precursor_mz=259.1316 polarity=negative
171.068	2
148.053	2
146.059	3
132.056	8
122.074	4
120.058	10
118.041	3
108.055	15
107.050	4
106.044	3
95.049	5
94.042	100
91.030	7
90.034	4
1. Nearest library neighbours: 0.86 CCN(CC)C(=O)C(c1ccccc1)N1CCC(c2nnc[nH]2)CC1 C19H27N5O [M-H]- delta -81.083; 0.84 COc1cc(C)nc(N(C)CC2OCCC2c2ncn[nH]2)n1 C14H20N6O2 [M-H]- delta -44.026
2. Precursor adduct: [M-H]-
3. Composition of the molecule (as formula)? C12H16N6O
4. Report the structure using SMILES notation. COC1CC(c2nc(C)n[nH]2)N(c2cnccn2)C1
5. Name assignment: 2-[(2S,4R)-4-methoxy-2-(3-methyl-1H-1,2,4-triazol-5-yl)pyrrolidin-1-yl]pyrazine
6. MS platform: Bruker timsTOF Pro 2
7. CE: 60 eV
8. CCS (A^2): 163.1
